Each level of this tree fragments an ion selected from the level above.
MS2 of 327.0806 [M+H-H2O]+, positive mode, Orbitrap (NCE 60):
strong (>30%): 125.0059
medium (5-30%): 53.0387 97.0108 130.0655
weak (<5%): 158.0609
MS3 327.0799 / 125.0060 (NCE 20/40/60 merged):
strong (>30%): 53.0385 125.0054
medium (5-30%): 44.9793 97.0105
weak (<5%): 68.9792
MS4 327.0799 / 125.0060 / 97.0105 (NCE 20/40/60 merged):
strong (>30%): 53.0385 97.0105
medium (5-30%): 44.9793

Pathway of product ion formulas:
C17H15N2O3S+, minus C11H10N2O2 gives C6H5OS+, minus CO gives C5H5S+
Q: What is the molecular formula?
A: C17H16N2O4S
Q: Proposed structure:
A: Cc1ccc(C(=O)CC2(O)C(=O)N(CC(N)=O)c3ccccc32)s1
Q: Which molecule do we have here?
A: 2-{3-hydroxy-3-[2-(5-methylthiophen-2-yl)-2-oxoethyl]-2-oxo-2,3-dihydro-1H-indol-1-yl}acetamide
